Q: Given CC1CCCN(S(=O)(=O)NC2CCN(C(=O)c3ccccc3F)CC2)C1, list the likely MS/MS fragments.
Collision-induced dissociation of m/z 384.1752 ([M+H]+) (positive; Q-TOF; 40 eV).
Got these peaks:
(95.029,0.02)(C6H4F+)  (100.112,0.15)(C6H14N+)  (123.025,1.00)(C7H4FO+)  (206.098,0.07)(C12H13FNO+)  (285.071,0.06)(C12H14FN2O3S+)
